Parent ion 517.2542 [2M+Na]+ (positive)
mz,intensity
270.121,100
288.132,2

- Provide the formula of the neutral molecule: C13H17N3O2
- MS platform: Bruker timsTOF Pro 2
- CE: 40 eV
- CCS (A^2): 237.7
